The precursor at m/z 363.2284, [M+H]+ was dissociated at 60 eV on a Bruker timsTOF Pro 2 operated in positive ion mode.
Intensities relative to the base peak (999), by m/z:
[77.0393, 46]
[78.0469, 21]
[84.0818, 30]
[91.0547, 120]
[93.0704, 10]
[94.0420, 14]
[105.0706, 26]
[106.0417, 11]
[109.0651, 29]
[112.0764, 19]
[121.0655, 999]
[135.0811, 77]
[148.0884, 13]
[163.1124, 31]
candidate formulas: C13H30N8O2S (-0.3 ppm), C20H30N2O4 (+1.6 ppm), C21H31FN2S (+5.3 ppm); 32 CHNOPSFCl formulas within 10 ppm
formula: C20H30N2O4
fragments: 163.1124 C11H15O+; 121.0655 C8H9O+; 91.0547 C7H7+; 77.0393 C6H5+
rdbe: 7
smiles: c1cc(C(NC(=O)N2CCC(C(=O)OCC)CC2)C(C)C)ccc1OC
